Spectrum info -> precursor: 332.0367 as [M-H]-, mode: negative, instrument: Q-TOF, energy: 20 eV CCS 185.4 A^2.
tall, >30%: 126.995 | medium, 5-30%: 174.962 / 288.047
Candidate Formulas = C13H16ClNO5S (+0.6 ppm), C13H9FN5O3P (+3.8 ppm), C12H13FNO7P (+7.8 ppm), C16H12FNO4S (-9.4 ppm); 91 CHNOPSFCl formulas within 10 ppm
Formula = C13H16ClNO5S
Fragments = 288.047 C12H15ClNO3S-; 174.962 C6H4ClO2S-; 126.995 C6H4ClO-
Smiles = CC1CCC(O)CN1S(=O)(=O)c1ccc(C(=O)O)c(Cl)c1
Name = rac-2-chloro-4-{[(2R,5R)-5-hydroxy-2-methylpiperidin-1-yl]sulfonyl}benzoic acid
